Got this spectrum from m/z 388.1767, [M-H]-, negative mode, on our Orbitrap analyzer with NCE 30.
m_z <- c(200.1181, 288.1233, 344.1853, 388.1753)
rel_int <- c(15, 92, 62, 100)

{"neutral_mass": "389.1852", "formula": "C22H23N5O2", "fragments": "344.1853 C21H22N5-, 288.1233 C17H14N5-", "smiles": "c1(N2CCCCC2)ccc(Nc2nccc(Nc3cccc(C(=O)O)c3)n2)cc1"}
